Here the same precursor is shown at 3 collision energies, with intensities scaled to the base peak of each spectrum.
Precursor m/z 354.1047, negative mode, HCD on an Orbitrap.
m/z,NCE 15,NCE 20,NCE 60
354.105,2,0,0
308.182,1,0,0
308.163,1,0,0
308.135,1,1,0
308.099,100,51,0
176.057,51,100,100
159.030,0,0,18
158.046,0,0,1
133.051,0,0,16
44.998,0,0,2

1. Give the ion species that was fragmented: [M+HCOO]-
2. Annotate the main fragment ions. 308.099 C12H14N5O5-, 133.051 C5H9O4-
3. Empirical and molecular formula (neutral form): C12H15N5O5
4. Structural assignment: NC(=O)c1cn(C2OC(CO)C(O)C2O)c2ncnc(N)c12
5. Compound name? sangivamycin
